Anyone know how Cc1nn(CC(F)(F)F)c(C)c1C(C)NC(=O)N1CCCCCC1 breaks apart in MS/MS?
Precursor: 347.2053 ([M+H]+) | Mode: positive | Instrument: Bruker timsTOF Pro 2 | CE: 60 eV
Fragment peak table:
(109.077 20%);(121.077 12%);(122.084 15%);(124.038 21%);(126.092 14%);
(135.092 34%);(159.074 22%);(165.083 15%);(179.080 49%);(185.090 18%);
(205.096 100%);(248.101 13%)
CCS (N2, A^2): 182.0
